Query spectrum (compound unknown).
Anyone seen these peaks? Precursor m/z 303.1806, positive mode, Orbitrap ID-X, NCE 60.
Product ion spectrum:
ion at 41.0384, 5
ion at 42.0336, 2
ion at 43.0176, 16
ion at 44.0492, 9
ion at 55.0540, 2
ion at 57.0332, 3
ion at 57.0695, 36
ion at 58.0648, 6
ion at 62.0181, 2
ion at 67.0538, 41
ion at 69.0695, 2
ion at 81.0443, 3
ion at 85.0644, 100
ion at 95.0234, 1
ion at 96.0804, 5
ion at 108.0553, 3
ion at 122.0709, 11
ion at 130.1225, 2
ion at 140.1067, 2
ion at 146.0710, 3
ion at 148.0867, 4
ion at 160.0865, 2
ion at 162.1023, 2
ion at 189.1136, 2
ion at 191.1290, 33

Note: [M+H]+ assumed; M = 303.1806 - 1.0073 = 302.1733 Da.
Q: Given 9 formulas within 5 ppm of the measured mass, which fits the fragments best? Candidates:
C11H22F4N4O +1.2 ppm, 62%
C15H26O6 +1.3 ppm, 69%
C16H30OS2 -1.6 ppm, 70%
C9H19FN10O +2.0 ppm, 86%
C16H22N4O2 -3.2 ppm, 99%
Fragment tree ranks C16H22N4O2 first (-3.2 ppm, RDBE 8).
Here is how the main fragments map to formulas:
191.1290 C10H15N4+, loss of C6H8O2
122.0709 C6H8N3+, loss of C10H15NO2
85.0644 C5H9O+, loss of C11H14N4O
67.0538 C5H7+, loss of C11H16N4O2
58.0648 C3H8N+, loss of C13H15N3O2
57.0695 C4H9+, loss of C12H14N4O2; butyl cation
44.0492 C2H6N+, loss of C14H17N3O2
43.0176 C2H3O+, loss of C14H20N4O
41.0384 C3H5+, loss of C13H18N4O2
Bond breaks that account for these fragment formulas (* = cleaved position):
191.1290 *N1CC2CN(c3ncccn3)CC2C1
122.0709 *CN(C*)c1ncccn1
85.0644 *C1CCCCO1
57.0695 *CCCC*
Final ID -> c1ccnc(N2CC3CN(C(=O)C4CCCCO4)CC3C2)n1 | C16H22N4O2
